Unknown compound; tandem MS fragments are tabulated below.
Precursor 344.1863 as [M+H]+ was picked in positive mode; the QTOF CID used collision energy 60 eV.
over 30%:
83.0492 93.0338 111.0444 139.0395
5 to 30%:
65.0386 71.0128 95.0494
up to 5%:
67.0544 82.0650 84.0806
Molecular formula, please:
C20H25NO4
What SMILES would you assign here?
c1(C)ccc(C)cc1OC1CCN(Cc2cc(C)c(C(=O)O)o2)CC1
